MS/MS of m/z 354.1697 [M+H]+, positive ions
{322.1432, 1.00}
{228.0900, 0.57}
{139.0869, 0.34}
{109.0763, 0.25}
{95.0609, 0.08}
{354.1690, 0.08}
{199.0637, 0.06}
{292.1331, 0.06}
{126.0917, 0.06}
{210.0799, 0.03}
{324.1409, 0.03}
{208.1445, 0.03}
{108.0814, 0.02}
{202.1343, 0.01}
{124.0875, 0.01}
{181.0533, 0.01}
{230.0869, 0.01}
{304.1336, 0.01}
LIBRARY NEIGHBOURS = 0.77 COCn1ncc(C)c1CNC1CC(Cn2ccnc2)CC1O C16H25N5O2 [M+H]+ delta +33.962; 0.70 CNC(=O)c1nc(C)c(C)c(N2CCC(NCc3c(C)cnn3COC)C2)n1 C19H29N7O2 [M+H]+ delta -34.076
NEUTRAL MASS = 353.1619
CANDIDATE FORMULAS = C16H24ClN5O2 (+1.6 ppm), C14H20FN7O3 (+3.6 ppm), C17H27N3OS2 (+8.1 ppm), C13H25ClF5N3 (-9.3 ppm); 51 CHNOPSFCl formulas within 10 ppm
FORMULA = C16H24ClN5O2
SMILES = COCn1ncc(C)c1CNC1CC(Cn2cc(Cl)cn2)CC1O
INSTRUMENT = Bruker timsTOF Pro 2
COLLISION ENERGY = 20 eV
CCS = 179.6
